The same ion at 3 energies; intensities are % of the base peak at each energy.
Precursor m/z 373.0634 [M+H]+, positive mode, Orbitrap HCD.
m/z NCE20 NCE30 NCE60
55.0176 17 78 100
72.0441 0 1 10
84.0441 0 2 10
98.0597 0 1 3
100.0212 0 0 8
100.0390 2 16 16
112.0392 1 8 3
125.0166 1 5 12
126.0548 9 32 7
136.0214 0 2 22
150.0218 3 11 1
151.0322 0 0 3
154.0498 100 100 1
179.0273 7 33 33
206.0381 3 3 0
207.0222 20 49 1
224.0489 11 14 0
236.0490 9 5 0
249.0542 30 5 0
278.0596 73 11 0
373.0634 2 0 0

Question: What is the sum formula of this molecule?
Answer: C13H16N4O5S2
Question: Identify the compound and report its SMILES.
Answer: CS(=O)(=O)NC(=O)CCNC(=O)CCc1nc(-c2ccsc2)no1
